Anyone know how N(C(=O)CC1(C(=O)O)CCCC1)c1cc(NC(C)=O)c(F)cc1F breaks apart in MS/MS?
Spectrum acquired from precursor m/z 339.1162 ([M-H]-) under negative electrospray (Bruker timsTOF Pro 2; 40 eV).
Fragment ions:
- High: 143.0426, 165.0467, 185.0531
- Mid: 109.0653, 122.0290, 150.0233, 153.0555, 279.0941
- Low: 107.0495, 145.0411, 193.0419, 255.1130
